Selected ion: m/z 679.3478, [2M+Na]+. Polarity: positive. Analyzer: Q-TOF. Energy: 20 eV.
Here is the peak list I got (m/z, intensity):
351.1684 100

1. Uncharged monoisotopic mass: 328.1787
2. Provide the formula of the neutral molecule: C19H24N2O3
3. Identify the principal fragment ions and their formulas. 351.1684 C19H24N2NaO3+
